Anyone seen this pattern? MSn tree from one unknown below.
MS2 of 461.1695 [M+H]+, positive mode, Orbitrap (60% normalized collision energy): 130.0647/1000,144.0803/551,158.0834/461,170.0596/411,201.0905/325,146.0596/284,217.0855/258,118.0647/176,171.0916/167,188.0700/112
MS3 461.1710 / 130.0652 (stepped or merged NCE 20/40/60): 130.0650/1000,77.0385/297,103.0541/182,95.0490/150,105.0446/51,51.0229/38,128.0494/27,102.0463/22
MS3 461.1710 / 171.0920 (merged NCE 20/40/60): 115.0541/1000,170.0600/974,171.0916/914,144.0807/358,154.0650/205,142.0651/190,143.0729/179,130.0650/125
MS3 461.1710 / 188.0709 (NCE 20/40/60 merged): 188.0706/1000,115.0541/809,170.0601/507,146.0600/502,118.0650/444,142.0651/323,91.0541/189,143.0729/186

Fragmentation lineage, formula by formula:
C26H25N2O6+, minus C17H17NO6 gives C9H8N+
C26H25N2O6+, minus C15H14O6 gives C11H11N2+
C26H25N2O6+, minus C15H15NO4 gives C11H10NO2+
{"formula": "C26H24N2O6", "smiles": "c12ccc(OCC(=O)NC(Cc3c[nH]c4ccccc34)C(=O)O)c(C)c1oc(=O)c1c2CCC1", "name": "EiM07-17170"}
